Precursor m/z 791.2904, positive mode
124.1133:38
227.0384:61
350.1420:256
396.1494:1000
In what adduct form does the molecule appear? [2M+H]+
Formula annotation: C19H25NO6S
Exercise: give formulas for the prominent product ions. 350.1420 C18H24NO4S+, 227.0384 C10H11O4S+, 124.1133 C8H14N+
RDBE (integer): 8
2D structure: COCCS(=O)(=O)c1ccc(C(=O)N2C(C(=O)O)CC3CCCCC32)cc1
Instrument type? Bruker timsTOF Pro 2
CE: 40 eV
CCS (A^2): 270.9
